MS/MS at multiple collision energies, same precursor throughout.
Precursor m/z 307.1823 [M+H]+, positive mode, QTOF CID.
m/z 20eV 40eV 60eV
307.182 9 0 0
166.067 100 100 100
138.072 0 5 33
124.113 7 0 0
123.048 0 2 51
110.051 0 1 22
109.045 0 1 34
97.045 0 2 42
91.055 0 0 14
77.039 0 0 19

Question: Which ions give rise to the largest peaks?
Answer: 166.067 C9H9FNO+, 138.072 C8H9FN+, 123.048 C7H6FN+, 109.045 C7H6F+, 97.045 C6H6F+, 91.055 C7H7+, 77.039 C6H5+
Question: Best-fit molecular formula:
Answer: C17H23FN2O2
Question: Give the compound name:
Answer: 4-(dimethylamino)-2-fluoro-N-[3-(hydroxymethyl)bicyclo[2.2.1]heptan-2-yl]benzamide
Question: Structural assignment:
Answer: CN(C)c1ccc(C(=O)NC2C3CCC(C3)C2CO)c(F)c1
